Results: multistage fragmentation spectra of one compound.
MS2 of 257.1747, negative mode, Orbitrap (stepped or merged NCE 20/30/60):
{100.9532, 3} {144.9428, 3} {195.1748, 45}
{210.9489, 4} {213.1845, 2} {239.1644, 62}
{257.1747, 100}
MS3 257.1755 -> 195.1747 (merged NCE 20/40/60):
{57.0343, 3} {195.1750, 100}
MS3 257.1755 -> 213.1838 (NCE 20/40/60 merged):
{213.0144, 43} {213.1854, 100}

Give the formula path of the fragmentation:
C14H25O4- -(CH2O3)-> C13H23O-
{"adduct": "[M-H]-", "formula": "C14H26O4", "class": "Lipids and lipid-like molecules > Fatty Acyls > Fatty acids and conjugates", "name": "Tetradecanedioic acid", "smiles": "O=C(O)CCCCCCCCCCCCC(=O)O", "reported_from": "Pinus radiata, Arabidopsis thaliana"}
